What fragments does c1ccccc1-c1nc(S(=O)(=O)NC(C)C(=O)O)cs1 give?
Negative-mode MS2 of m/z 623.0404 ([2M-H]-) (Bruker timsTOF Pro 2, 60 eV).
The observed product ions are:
strong (>30%): 160.0224
medium (5-30%): 160.0263 77.9647
Collision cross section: 219.4
